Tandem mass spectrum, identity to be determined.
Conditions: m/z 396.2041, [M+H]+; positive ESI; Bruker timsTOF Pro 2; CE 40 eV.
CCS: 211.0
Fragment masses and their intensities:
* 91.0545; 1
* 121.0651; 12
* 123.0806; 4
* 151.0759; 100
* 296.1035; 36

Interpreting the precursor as [M+H]+ gives M = 396.2041 - 1.0073, i.e. 395.1968 Da.
62 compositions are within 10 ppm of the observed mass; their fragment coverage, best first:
C21H25N5O3 +2.7 ppm, 100%
C13H29N7O5S +4.4 ppm, 100%
C16H26ClN9O +4.9 ppm, 100%
C15H26N9O2P +5.4 ppm, 100%
C16H25F4N5O2 +6.0 ppm, 100%
Fragment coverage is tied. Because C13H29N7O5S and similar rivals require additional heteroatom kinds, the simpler C21H25N5O3 is chosen (+2.7 ppm; RDBE 12).
How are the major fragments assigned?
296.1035 C16H14N3O3+, loss of C5H12N2
151.0759 C9H11O2+, loss of C12H15N5O
123.0806 C8H11O+, loss of C13H15N5O2
121.0651 C8H9O+, loss of C13H17N5O2; methoxybenzyl
Fragment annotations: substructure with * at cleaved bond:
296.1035 *C(=O)c1cnc2c(cnn2Cc2ccc(OC)cc2OC)c1
151.0759 *Cc1ccc(OC)cc1OC
The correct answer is 1-[(2,4-dimethoxyphenyl)methyl]-N-methyl-N-(pyrrolidin-3-yl)-1H-pyrazolo[3,4-b]pyridine-5-carboxamide, C21H25N5O3, SMILES COc1ccc(Cn2ncc3cc(C(=O)N(C)C4CCNC4)cnc32)c(OC)c1.
